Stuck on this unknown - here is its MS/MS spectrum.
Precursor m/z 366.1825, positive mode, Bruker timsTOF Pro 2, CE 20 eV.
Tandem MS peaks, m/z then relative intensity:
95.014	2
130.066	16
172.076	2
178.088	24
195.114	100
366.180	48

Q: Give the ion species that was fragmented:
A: [M+H]+
Q: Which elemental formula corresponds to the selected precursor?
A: C21H24N3O3+
Q: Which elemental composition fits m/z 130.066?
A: C9H8N+
Q: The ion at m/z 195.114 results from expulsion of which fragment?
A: C11H9NO
Q: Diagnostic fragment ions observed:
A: 130.066 = indolylmethyl (quinolinium)
Q: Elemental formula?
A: C21H23N3O3
Q: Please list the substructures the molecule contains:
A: amide, benzene ring, indole, piperidine, furan
Q: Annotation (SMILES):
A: c1(C(=O)N2CCC(NC(=O)CCc3c[nH]c4ccccc34)CC2)ccco1
